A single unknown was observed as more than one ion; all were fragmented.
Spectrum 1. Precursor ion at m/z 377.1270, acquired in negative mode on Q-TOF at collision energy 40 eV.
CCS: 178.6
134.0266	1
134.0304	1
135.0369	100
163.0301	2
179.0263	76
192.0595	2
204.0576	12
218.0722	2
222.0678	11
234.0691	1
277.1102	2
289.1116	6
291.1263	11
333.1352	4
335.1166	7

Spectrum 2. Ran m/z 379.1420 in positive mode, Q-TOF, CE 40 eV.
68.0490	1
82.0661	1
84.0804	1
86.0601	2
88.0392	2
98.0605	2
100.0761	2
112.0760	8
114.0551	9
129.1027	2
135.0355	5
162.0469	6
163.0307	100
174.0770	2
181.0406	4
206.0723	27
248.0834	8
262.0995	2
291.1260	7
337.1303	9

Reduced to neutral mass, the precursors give 378.1343 from 377.1270 as [M-H]-, 378.1347 from 379.1420 as [M+H]+.
Q: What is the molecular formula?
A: C17H19FN4O5
Q: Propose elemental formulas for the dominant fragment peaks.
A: from the [M-H]- precursor, 335.1166 C15H16FN4O4-, 291.1263 C14H16FN4O2-, 222.0678 C13H8N3O-, 204.0576 C10H7FN3O-, 135.0369 C7H4FN2-
Q: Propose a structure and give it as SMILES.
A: CC(=O)N(CC(=O)O)CC1CN(C(=O)c2cc(F)cc3[nH]cnc23)CCO1
Q: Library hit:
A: 2-(N-{[4-(6-fluoro-1H-1,3-benzodiazole-4-carbonyl)morpholin-2-yl]methyl}acetamido)acetic acid
